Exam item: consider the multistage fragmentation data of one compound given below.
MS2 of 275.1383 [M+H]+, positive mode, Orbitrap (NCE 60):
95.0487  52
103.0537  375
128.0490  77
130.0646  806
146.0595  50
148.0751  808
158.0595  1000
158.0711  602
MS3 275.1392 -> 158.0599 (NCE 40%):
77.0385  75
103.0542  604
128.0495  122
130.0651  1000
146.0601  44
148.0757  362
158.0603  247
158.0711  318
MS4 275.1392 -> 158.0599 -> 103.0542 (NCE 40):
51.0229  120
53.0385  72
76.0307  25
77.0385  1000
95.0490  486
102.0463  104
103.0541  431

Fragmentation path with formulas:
C15H19N2O3+ -(C5H11NO2)-> C10H8NO+ -(C2HNO)-> C8H7+
formula	C15H18N2O3
smiles	c1c(C(=O)NC(C(=O)O)C(C)C)ccc2c1ccn2C
